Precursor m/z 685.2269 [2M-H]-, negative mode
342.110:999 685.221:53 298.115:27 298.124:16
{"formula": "C17H17N3O5", "instrument": "Bruker timsTOF Pro 2", "collision_energy": "20 eV", "ccs": "250.0"}
